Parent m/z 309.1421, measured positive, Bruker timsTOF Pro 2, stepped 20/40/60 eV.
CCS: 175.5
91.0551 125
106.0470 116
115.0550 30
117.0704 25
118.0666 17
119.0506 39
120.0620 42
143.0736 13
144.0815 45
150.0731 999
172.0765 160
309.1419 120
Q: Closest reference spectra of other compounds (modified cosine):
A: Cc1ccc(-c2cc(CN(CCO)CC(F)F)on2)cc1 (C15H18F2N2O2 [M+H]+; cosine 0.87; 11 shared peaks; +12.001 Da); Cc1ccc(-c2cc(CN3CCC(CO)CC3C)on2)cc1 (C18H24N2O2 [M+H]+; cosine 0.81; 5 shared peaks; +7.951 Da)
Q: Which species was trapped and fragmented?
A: [M+H]+
Q: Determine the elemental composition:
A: C16H18F2N2O2
Q: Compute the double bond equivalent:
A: 8
Q: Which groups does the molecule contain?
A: tertiary amine; benzene ring
Q: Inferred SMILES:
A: Cc1ccc(-c2cc(CN3CCOCC(F)(F)C3)on2)cc1
